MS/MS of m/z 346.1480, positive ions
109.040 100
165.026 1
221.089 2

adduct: [M+H]+
neutral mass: 345.1401
candidate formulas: C13H29Cl2N3OS (-0.3 ppm), C17H17F2N5O (+1.8 ppm), C19H23NO3S (+2.5 ppm), C10H22F2N5O4P (+8.6 ppm); 58 CHNOPSFCl formulas within 10 ppm
formula: C17H17F2N5O
fragments: 109.040 C5H5N2O+
groups: amide, aniline nitrogen, nitrile, benzene ring, piperidine, pyrazole, aryl fluoride
smiles: Cn1cc(C(=O)NC2CCN(c3c(F)cc(C#N)cc3F)CC2)cn1
instrument: Bruker timsTOF Pro 2
collision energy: 40 eV
ccs: 181.7
